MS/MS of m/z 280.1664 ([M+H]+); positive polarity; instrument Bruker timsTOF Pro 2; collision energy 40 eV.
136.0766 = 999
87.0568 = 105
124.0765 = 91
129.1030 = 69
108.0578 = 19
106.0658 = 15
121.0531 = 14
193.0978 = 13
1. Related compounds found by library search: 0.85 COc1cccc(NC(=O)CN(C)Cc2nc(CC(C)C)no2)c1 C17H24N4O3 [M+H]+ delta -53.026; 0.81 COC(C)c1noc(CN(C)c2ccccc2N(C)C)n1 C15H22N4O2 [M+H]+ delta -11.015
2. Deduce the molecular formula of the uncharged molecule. C14H21N3O3
3. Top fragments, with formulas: 136.0766 C8H10NO+, 129.1030 C6H13N2O+, 124.0765 C7H10NO+, 87.0568 C3H7N2O+
4. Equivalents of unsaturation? 6
5. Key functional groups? amide; methoxy; tertiary amine; benzene ring
6. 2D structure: C(=O)(CN(CC(N)=O)C(C)C)Nc1cccc(OC)c1
